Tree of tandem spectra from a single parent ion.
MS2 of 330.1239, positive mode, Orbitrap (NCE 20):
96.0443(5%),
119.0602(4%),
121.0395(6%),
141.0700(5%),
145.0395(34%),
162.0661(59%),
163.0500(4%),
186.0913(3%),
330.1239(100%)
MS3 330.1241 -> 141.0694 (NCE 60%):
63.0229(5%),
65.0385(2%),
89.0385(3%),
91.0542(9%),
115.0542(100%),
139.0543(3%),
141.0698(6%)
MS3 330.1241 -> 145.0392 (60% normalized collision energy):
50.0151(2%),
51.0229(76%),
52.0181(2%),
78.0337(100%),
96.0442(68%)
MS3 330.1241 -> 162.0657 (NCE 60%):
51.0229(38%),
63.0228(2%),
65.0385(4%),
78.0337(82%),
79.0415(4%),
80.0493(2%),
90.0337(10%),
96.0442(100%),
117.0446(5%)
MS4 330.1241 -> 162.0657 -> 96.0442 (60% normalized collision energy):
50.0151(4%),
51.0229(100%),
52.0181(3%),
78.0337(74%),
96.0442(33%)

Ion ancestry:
C20H16N3O2+ -(C9H7N3O2)-> C11H9+
C20H16N3O2+ -(C12H11NO)-> C8H5N2O+
C20H16N3O2+ -(C12H8O)-> C8H8N3O+
Which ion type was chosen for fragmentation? [M+H]+
Which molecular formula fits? C20H15N3O2
Output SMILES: O=C(Cc1cccc2ccccc12)Nc1cc(-c2ccccn2)no1
Substance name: 2-(NAPHTHALEN-1-YL)-N-[3-(PYRIDIN-2-YL)-1,2-OXAZOL-5-YL]ACETAMIDE
